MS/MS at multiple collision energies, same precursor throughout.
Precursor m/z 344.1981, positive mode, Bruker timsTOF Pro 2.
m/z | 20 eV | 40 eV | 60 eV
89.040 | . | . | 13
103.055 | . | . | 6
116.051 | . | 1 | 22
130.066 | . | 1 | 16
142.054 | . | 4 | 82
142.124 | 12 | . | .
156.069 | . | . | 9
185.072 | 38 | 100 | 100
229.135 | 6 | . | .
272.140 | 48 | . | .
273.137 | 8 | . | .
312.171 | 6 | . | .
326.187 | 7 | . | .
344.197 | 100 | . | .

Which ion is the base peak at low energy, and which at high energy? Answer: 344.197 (C19H26N3O3+) and 185.072 (C11H9N2O+), respectively.
{"adduct": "[M+H]+", "fragments": "272.140 C15H18N3O2+, 185.072 C11H9N2O+, 142.124 C8H16NO+, 142.054 C9H6N2+, 116.051 C8H6N+", "formula": "C19H25N3O3", "smiles": "COCC1CN(C(=O)c2cc(C)n(-c3ccccc3)n2)CC(C)(C)O1"}
